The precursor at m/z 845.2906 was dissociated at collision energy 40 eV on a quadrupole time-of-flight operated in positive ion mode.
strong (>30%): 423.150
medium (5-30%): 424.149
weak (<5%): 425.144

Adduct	[2M+H]+
Neutral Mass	422.1413
Formula	C22H22N4O3S
Precursor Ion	C44H45N8O6S2+
